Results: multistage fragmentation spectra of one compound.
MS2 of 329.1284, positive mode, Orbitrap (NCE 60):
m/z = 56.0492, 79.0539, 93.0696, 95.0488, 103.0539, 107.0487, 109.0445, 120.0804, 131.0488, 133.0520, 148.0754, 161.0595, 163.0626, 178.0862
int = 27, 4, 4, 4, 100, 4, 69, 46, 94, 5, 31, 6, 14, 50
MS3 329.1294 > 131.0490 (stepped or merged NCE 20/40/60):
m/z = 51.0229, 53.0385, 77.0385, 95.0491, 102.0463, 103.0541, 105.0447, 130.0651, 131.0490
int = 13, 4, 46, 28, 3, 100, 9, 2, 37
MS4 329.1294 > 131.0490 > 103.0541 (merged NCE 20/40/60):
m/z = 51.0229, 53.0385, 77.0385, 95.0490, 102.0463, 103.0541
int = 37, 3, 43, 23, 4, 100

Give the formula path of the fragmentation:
C18H18FN2O3+ -(C9H11FN2O2)-> C9H7O+ -(CO)-> C8H7+
{"adduct": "[M+H-H2O]+", "formula": "C18H19FN2O4", "smiles": "C1Oc2ccc(C(C)(O)CNC(=O)NCc3ccc(F)cc3)cc2O1"}
